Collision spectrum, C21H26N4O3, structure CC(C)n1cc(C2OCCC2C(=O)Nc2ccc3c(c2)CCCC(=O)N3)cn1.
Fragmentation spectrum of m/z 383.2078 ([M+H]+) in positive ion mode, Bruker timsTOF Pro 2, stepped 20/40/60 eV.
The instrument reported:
dominant, over 30%: [383.2095 [C21H27N4O3+], 203.0823 [C11H11N2O2+]]
intermediate, 5 to 30%: [175.0874 [C10H11N2O+], 139.0876 [C7H11N2O+], 121.0770 [C7H9N2+], 255.1208, 181.1341 [C10H17N2O+]]
minor, up to 5%: [147.0562 [C8H7N2O+], 147.0927 [C9H11N2+], 185.0716 [C11H9N2O+]]
